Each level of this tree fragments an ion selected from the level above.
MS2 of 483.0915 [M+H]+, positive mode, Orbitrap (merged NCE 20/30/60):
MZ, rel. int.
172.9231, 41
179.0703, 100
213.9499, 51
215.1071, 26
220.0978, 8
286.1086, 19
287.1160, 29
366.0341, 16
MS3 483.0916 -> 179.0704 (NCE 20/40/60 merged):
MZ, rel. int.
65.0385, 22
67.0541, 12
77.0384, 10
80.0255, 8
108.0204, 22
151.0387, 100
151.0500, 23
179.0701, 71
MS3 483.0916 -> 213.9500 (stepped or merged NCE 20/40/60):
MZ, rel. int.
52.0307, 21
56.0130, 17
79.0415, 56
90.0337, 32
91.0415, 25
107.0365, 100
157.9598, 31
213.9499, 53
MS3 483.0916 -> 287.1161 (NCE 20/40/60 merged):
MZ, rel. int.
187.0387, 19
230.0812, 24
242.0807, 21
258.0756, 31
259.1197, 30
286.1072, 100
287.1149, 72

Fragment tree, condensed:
C24H24BrN2O4+ -(C17H19NO2)-> C7H5BrNO2+
C24H24BrN2O4+ -(C5H9BrO3)-> C19H15N2O+
formula: C24H23BrN2O4
smiles: c1(Br)ccc(C(=O)NCC(c2ccc(OCC)c(OC)c2)c2c[nH]c3ccccc23)o1
